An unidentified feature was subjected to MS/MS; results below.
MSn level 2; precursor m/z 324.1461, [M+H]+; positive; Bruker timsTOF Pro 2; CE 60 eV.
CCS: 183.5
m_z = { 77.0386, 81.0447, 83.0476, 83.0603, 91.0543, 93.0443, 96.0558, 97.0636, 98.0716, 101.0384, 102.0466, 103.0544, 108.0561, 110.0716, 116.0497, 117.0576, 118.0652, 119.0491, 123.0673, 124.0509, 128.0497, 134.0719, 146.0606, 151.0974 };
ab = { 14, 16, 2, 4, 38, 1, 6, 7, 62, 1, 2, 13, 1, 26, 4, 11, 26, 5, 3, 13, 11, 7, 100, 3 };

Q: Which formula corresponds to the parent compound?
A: C17H17N5O2
Q: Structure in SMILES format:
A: Cc1cc(NC(=O)Cc2ccc3c(c2)NC(=O)C3)n(CCC#N)n1
